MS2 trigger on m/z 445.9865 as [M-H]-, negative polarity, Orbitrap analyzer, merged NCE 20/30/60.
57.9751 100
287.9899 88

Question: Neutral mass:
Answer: 446.9937
Question: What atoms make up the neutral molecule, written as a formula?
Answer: C19H14ClN3O2S3
Question: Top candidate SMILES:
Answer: O=C1CC(Sc2nnc(SCc3ccc(Cl)cc3)s2)C(=O)N1c1ccccc1
Question: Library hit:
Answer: 3-({5-[(4-chlorobenzyl)sulfanyl]-1,3,4-thiadiazol-2-yl}sulfanyl)-1-phenylpyrrolidine-2,5-dione
